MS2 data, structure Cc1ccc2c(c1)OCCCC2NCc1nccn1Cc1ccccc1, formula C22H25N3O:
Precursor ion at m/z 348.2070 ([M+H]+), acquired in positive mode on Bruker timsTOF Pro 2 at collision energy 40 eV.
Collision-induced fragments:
91.0546  603,
105.0703  310,
121.0651  62,
133.0652  44,
133.1016  161,
143.0861  37,
146.0731  135,
161.0967  999,
171.0923  287
